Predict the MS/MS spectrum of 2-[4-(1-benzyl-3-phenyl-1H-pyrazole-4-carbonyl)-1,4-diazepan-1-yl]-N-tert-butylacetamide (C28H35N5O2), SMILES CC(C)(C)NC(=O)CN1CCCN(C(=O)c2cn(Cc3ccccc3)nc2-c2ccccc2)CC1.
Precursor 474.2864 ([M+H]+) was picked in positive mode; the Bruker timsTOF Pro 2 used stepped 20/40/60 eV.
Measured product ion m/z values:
+++ (> 30 %): m/z 91.0543 [C7H7+] 261.1030 [C17H13N2O+] 474.2875 [C28H36N5O2+]
++ (5–30 %): m/z 113.1076 [C6H13N2+]
+ (≤ 5 %): m/z 373.2018 [C23H25N4O+]
CCS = 222.6
